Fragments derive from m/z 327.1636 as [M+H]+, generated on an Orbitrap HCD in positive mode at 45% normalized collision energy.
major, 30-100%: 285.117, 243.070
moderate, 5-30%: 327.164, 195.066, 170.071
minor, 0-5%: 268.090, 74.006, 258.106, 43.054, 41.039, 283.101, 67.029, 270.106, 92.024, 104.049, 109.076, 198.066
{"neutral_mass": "326.1565", "fragments": "285.117 C15H17N4S+; 268.090 C15H14N3S+; 243.070 C12H11N4S+", "formula": "C18H22N4S", "groups": "aniline nitrogen; nitrile; thioether; benzene ring; pyrimidine", "smiles": "CCCN(CCC)c1nc(SC)nc(-c2ccccc2)c1C#N"}
